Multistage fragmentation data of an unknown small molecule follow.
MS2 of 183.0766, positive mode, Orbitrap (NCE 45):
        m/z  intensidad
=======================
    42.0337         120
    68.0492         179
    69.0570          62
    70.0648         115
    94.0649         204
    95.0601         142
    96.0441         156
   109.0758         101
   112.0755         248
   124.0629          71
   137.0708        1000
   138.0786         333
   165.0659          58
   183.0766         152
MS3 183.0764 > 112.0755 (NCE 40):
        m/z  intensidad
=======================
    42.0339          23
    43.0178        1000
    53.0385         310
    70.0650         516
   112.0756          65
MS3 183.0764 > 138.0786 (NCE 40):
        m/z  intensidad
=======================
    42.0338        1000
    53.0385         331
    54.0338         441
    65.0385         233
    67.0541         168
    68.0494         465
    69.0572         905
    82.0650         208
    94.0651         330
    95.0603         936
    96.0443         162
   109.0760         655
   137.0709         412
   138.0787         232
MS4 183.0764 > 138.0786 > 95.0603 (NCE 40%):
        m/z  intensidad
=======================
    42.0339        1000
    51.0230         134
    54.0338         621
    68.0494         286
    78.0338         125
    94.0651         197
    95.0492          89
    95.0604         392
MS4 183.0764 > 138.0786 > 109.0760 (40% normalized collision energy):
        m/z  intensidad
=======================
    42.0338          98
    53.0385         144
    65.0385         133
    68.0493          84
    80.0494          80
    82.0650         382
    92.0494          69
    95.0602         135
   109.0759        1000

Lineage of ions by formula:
C8H11N2O3+ -(CHO2)-> C7H10N2O+ -(C2H3O)-> C5H7N2+
C8H11N2O3+ -(CHO2)-> C7H10N2O+ -(CHO)-> C6H9N2+
Q: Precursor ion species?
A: [M+H]+
Q: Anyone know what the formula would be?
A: C8H10N2O3
Q: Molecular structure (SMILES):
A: Cc1nc(=O)[nH]c(C)c1CC(=O)O
